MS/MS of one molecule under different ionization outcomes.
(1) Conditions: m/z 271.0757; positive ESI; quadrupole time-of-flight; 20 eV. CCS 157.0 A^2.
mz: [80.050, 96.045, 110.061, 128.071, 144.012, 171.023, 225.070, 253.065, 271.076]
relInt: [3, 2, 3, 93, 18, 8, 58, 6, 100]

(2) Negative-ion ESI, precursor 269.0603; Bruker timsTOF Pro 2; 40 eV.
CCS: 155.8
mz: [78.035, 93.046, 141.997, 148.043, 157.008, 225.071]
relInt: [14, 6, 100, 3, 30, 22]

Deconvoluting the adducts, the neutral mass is 270.0684 from 271.0757 as [M+H]+, 270.0676 from 269.0603 as [M-H]-.
Question: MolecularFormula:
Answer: C11H14N2O4S
Question: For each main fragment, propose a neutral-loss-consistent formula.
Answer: from the [M+H]+ precursor, 253.065 C11H13N2O3S+, 225.070 C10H13N2O2S+, 171.023 C6H7N2O2S+, 144.012 C5H6NO2S+, 128.071 C6H10NO2+
Question: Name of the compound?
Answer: 1-(pyridine-3-sulfonyl)piperidine-3-carboxylic acid
Question: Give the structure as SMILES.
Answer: C1CCC(C(=O)O)CN1S(=O)(=O)c1cccnc1
